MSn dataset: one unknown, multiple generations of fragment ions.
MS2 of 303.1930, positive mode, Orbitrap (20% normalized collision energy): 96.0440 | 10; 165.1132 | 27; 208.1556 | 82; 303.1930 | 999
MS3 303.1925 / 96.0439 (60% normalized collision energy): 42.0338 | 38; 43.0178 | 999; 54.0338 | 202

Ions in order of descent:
C15H23N6O+, minus C10H17N5 gives C5H6NO+
How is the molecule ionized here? [M+H]+. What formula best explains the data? C15H22N6O. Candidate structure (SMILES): n1ccc(N2CCN(Cc3cnoc3C)CC2)nc1NCC.
